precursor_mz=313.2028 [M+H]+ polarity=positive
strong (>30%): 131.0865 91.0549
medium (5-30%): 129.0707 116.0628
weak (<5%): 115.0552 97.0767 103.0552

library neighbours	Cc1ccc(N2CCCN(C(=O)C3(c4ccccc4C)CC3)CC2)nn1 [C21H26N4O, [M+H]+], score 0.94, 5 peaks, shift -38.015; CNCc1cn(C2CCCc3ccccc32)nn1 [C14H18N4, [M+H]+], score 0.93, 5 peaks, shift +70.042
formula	C18H24N4O
groups	tertiary amine; benzene ring; piperazine
smiles	c1ccc(C=C(C)CN2CCN(C)C(c3nc(C)no3)C2)cc1
instrument	Bruker timsTOF Pro 2
collision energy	40 eV
ccs	178.2
